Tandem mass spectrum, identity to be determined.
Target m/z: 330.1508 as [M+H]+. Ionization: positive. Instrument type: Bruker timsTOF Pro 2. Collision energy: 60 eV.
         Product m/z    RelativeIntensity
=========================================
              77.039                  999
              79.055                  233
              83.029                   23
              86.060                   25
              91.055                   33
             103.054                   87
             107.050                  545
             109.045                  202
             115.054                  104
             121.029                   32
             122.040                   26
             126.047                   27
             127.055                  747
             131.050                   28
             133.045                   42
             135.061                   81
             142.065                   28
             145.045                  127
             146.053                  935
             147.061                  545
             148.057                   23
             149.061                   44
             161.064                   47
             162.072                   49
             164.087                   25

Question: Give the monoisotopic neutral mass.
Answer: 329.1427
Question: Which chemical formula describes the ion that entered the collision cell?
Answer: C19H21FNO3+
Question: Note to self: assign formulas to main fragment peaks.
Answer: 147.061 C10H8F+, 146.053 C10H7F+, 127.055 C10H7+, 107.050 C7H7O+, 77.039 C6H5+
Question: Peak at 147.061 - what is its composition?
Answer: C10H8F+
Question: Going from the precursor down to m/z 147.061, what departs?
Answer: C9H13NO3
Question: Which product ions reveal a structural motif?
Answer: 109.045 = fluorobenzyl; 77.039 = phenyl
Question: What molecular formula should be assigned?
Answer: C19H20FNO3
Question: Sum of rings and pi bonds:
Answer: 10
Question: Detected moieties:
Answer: amide, alcohol, benzene ring, pyrrolidine, aryl fluoride
Question: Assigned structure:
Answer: O=C(CCOc1ccccc1)N1CC(O)CC1c1ccc(F)cc1
Question: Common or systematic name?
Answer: 1-[2-(4-fluorophenyl)-4-hydroxypyrrolidin-1-yl]-3-phenoxypropan-1-one
